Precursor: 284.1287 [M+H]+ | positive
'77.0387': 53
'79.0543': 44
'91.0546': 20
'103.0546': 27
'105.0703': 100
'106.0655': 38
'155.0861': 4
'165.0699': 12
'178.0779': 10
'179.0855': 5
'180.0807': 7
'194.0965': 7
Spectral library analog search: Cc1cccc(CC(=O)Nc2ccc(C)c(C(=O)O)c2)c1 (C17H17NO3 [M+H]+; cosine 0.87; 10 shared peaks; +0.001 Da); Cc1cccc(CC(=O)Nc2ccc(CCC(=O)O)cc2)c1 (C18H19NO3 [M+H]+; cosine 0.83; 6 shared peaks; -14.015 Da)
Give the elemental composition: C17H17NO3
Formula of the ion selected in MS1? C17H18NO3+
For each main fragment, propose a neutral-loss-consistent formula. 194.0965 C14H12N+, 180.0807 C13H10N+, 106.0655 C7H8N+, 105.0703 C8H9+, 103.0546 C8H7+, 91.0546 C7H7+, 79.0543 C6H7+, 77.0387 C6H5+
Which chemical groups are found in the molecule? carboxylic acid; amide; benzene ring
Assigned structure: Cc1ccc(CC(=O)Nc2cccc(CC(=O)O)c2)cc1
Instrument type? Bruker timsTOF Pro 2
Energy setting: 60 eV
CCS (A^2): 167.8
